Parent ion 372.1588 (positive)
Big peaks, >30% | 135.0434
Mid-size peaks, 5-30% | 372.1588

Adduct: [M+H-H2O]+
Formula: C24H23NO4
Diagnostic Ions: 135.0434 = methylenedioxybenzyl or methoxybenzoyl
Smiles: CCC(Oc1cccc(NC(=O)c2cccc(OC)c2)c1)C(=O)c1ccccc1
Instrument: Orbitrap ID-X
Collision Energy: NCE 20
